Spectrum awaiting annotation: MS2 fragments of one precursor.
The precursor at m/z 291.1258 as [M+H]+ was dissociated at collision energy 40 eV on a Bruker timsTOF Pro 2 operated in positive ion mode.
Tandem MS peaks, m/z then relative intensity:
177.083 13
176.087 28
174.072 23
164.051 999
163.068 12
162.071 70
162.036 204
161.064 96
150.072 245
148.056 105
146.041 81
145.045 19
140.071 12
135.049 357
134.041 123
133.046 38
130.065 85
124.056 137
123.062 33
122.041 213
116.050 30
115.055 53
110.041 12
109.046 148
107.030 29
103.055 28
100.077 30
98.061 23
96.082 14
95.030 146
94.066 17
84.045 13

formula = C14H15FN4O2
smiles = CC1COCCN1C(=O)c1cn(-c2ccc(F)cc2)nn1
